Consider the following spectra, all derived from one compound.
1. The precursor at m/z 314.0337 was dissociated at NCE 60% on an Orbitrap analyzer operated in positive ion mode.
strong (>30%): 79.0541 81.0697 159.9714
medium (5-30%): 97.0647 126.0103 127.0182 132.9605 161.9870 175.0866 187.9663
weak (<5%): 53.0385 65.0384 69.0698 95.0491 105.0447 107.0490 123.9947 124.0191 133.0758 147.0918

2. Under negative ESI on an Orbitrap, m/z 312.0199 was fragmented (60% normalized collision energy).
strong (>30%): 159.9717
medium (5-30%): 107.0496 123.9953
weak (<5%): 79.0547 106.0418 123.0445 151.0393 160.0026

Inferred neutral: 313.0264 from 314.0337 as [M+H]+, 313.0272 from 312.0199 as [M-H]-
Question: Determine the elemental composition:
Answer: C14H13Cl2NO3
Question: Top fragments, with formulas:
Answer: from the [M+H]+ precursor, 187.9663 C7H4Cl2NO+, 161.9870 C6H6Cl2N+, 159.9714 C6H4Cl2N+, 81.0697 C6H9+, 79.0541 C6H7+
Question: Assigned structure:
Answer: O=C(O)C1CC=CCC1C(=O)Nc1cc(Cl)ccc1Cl
